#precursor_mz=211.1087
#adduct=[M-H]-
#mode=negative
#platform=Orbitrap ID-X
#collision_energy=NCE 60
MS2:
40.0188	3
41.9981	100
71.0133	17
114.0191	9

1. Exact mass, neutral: 212.1161
2. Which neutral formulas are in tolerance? C8H18F2N2S (+0.5 ppm), C10H16N2O3 (-0.5 ppm), C5H17ClN6O (+3.5 ppm)
3. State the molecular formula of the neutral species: C10H16N2O3
4. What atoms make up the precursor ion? C10H15N2O3-
5. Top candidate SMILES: CC(NC(=O)N1CC2CCC1C2)C(=O)O
